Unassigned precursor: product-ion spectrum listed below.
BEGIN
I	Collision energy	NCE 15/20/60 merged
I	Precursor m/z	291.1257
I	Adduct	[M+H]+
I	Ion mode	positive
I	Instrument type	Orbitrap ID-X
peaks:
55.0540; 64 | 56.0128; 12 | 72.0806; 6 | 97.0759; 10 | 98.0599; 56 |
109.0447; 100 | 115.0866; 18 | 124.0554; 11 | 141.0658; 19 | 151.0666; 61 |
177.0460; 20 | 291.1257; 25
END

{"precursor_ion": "C14H16FN4O2+", "fragments": "177.0460 C9H6FN2O+; 151.0666 C8H8FN2+; 109.0447 C7H6F+; 98.0599 C5H8NO+; 55.0540 C4H7+", "diagnostic_ions": "109.0447 = fluorobenzyl", "formula": "C14H15FN4O2", "smiles": "O=C(Nc1nc(Cc2ccc(F)cc2)no1)N1CCCC1"}
